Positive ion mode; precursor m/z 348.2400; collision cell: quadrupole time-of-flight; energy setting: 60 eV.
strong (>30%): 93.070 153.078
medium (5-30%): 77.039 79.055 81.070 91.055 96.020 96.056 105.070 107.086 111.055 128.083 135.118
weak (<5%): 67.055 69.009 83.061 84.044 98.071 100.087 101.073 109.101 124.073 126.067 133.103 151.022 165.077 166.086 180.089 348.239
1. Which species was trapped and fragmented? [M+H]+
2. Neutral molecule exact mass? 347.2321
3. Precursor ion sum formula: C18H30N5O2+
4. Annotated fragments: 153.078 C6H9N4O+; 135.118 C10H15+; 93.070 C7H9+
5. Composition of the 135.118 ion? C10H15+
6. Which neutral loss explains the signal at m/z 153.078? C12H21NO
7. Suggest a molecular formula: C18H29N5O2
8. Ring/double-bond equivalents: 7
9. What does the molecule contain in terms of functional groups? amide; lactam
10. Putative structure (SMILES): CN(Cc1nnc2n1CCN(C)C2=O)C(=O)CCCC1CCCCC1
